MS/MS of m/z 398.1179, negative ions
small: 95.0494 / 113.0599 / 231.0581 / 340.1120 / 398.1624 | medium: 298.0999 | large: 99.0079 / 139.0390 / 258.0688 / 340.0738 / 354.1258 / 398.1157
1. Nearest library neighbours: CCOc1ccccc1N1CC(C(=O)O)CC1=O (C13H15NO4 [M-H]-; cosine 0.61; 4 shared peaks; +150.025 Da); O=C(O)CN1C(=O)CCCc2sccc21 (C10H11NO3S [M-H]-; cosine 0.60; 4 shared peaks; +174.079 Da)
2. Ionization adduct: [M-H]-
3. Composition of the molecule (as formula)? C20H21N3O4S
4. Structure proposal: COc1ccc2[nH]c(C)c(-c3csc(NC(=O)C4CC(=O)OC4(C)C)n3)c2c1
5. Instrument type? Orbitrap ID-X
6. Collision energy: NCE 20%
